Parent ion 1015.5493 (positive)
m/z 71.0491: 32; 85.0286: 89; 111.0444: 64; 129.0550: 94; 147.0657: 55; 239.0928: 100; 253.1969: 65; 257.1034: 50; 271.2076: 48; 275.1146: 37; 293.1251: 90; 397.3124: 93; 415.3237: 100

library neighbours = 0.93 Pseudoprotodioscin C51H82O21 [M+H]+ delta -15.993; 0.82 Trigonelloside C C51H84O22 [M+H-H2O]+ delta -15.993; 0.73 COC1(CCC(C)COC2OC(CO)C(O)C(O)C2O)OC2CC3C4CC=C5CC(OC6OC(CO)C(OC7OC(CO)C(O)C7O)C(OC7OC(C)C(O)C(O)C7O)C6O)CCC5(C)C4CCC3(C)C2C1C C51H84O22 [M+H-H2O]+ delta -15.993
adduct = [M+H]+
formula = C51H82O20
fragments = 415.3237 C27H43O3+; 397.3124 C27H41O2+; 129.0550 C6H9O3+
np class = Terpenoids / Steroids
smiles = CC1CCC2(OC1)OC1CC3C4CC=C5CC(OC6OC(CO)C(OC7OC(C)C(OC8OC(C)C(O)C(O)C8O)C(O)C7O)C(O)C6OC6OC(C)C(O)C(O)C6O)CCC5(C)C4CCC3(C)C1C2C
name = Formosanin C
reported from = Paris polyphylla, Trachycarpus wagnerianus and others
instrument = Orbitrap ID-X
collision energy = NCE 20
